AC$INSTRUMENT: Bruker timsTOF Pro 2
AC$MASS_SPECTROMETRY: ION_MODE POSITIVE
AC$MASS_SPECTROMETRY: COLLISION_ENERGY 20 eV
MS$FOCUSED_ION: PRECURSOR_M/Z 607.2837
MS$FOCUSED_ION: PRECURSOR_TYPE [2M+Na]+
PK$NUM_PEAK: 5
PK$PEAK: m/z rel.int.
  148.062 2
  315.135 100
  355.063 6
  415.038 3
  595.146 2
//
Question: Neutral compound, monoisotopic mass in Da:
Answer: 292.1470
Question: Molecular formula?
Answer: C13H20N6S
Question: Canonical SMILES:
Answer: CC(C)c1nsc(NCCc2nnc3n2CCCC3)n1
Question: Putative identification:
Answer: 3-(propan-2-yl)-N-(2-{5H,6H,7H,8H-[1,2,4]triazolo[4,3-a]pyridin-3-yl}ethyl)-1,2,4-thiadiazol-5-amine
